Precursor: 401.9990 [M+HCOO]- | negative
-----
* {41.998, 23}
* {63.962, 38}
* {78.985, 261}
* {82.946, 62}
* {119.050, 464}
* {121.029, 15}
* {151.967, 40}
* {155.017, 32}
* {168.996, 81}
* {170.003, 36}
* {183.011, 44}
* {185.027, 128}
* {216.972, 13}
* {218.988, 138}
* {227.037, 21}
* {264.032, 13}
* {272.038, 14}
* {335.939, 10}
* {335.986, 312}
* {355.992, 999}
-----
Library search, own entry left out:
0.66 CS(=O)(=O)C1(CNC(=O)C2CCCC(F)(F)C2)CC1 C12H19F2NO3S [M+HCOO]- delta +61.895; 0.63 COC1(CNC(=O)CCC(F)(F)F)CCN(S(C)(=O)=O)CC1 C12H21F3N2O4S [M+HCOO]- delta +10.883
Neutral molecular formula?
C12H14Cl2FNO4S
What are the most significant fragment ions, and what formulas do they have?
355.992 C12H13Cl2FNO4S-; 185.027 C8H9O3S-; 168.996 C7H5O3S-; 155.017 C7H7O2S-; 82.946 CHCl2-; 78.985 CH3O2S-; 63.962 O2S-
Can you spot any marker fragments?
41.998 = cyanate
Structure, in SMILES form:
CS(=O)(=O)c1ccc(C(O)C(CF)NC(=O)C(Cl)Cl)cc1
Structure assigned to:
Florfenicol
Instrument:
Orbitrap ID-X
CE:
stepped or merged NCE 15/20/60
